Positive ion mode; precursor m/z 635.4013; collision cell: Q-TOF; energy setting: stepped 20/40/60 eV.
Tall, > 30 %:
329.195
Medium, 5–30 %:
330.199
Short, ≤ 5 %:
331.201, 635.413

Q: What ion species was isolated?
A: [2M+Na]+
Q: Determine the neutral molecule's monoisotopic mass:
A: 306.2056
Q: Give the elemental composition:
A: C16H26N4O2
Q: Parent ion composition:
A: C32H52N8NaO4+
Q: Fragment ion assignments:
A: 329.195 C16H26N4NaO2+
